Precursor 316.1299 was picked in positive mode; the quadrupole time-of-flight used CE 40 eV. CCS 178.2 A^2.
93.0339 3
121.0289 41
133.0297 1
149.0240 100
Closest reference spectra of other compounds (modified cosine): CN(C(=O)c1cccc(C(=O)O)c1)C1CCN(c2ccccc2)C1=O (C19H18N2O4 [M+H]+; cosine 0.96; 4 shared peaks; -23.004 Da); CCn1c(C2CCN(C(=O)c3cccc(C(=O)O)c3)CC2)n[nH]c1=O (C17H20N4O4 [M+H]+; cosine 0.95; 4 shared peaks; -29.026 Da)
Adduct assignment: [M+H]+
Formulas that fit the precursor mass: C11H20F3N3O2S (-0.7 ppm), C16H17N3O4 (+2.3 ppm), C11H23F2N3OS2 (-7.7 ppm); 44 CHNOPSFCl formulas within 10 ppm
Elemental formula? C16H17N3O4
What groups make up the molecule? carboxylic acid, amide, benzene ring, piperidine
Structure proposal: Cc1noc(C2CCN(C(=O)c3cccc(C(=O)O)c3)CC2)n1
